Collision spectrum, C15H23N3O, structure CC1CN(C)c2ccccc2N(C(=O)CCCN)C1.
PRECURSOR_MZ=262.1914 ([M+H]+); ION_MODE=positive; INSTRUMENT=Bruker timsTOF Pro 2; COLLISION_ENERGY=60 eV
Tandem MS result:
"92.050","17"[C6H6N+] "106.065","11"[C7H8N+] "119.061","100"[C7H7N2+] "130.066","5"[C9H8N+] "131.061","24"[C8H7N2+] "132.069","18"[C8H8N2+] "133.077","46"[C8H9N2+] "135.092","5"[C8H11N2+] "145.077","24"[C9H9N2+] "147.093","15"[C9H11N2+] "157.077","8"[C10H9N2+] "159.092","17"[C10H11N2+] "171.092","5"[C11H11N2+] "173.108","22"[C11H13N2+]
CCS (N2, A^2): 268.6
